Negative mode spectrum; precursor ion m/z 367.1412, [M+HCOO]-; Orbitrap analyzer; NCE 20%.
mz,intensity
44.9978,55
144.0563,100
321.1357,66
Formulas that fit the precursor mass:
C18H18N4O2 (+0.1 ppm), C15H22ClF3N2 (+2.0 ppm), C11H15FN10O (+4.9 ppm); 21 CHNOPSFCl formulas within 5 ppm
Which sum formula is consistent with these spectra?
C18H18N4O2
Which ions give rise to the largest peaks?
321.1357 C18H17N4O2-, 144.0563 C8H6N3-
Elucidated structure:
c1ccncc1-c1nccn1CCNC(=O)c1ccc(OC)cc1
